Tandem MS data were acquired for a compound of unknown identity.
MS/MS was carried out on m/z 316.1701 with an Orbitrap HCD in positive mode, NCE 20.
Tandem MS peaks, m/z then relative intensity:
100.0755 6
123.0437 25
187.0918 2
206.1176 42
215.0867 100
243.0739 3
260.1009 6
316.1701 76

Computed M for [M+H]+: 316.1701 - 1.0073 = 315.1628
How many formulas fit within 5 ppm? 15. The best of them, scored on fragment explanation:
C14H23ClFN5 +0.7 ppm, 90%
C19H22FNO2 -2.0 ppm, 95%
C11H24ClF2N5O -2.9 ppm, 94%
Since C19H22FNO2 explains more fragment intensity than any rival, it was chosen (-2.0 ppm, RDBE 9).
Main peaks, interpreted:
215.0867 C14H12FO+, loss of C5H11NO
206.1176 C12H16NO2+, loss of C7H7F
100.0755 C5H10NO+, loss of C14H13FO
Cleavage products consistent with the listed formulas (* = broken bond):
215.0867 *Cc1cccc(OCc2ccccc2F)c1
206.1176 *Oc1cccc(CNCC2CCCO2)c1
100.0755 *NCC1CCCO1
Output: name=N-{3-[(2-fluorobenzyl)oxy]benzyl}-N-(tetrahydro-2-furanylmethyl)amine; formula=C19H22FNO2; smiles=Fc1ccccc1COc1cccc(CNCC2CCCO2)c1
